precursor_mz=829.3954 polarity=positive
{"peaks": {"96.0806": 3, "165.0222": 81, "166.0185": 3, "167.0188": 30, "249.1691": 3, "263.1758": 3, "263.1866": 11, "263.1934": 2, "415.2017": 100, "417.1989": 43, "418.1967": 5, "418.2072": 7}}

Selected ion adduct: [2M+H]+. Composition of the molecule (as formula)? C21H27ClN6O. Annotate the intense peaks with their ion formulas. 263.1866 C14H23N4O+; 165.0222 C8H6ClN2+. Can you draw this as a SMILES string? CC(C)N(C)c1cnn(C2CCCN(Cc3cnc4ccc(Cl)cn34)C2)c(=O)c1. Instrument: Bruker timsTOF Pro 2. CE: 20/40/60 eV combined. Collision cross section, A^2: 278.3.
